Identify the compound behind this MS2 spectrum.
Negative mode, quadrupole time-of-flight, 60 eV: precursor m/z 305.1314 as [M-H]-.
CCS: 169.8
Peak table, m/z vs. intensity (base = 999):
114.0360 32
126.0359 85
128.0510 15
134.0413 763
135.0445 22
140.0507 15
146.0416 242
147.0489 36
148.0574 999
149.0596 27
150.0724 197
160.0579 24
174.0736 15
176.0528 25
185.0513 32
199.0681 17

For [M-H]- the neutral molecule weighs 305.1314 + 1.0073 = 306.1387.
32 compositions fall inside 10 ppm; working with C16H19FN2O3 (+2.3 ppm; RDBE 8).
Interpreting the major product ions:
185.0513 C11H6FN2-, loss of C5H12O3
150.0724 C9H9FN-, loss of C7H9NO3
148.0574 C9H7FN-, loss of C7H11NO3
146.0416 C9H5FN-, loss of C7H13NO3
134.0413 C8H5FN-, loss of C8H13NO3
Explained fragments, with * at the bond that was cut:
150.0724 *Nc1ccc(C2CC2)c(F)c1
148.0574 *Nc1ccc(C2CC2)c(F)c1
Taken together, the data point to 4-acetyl-N-(4-cyclopropyl-3-fluorophenyl)morpholine-3-carboxamide (C16H19FN2O3; CC(=O)N1CCOCC1C(=O)Nc1ccc(C2CC2)c(F)c1).
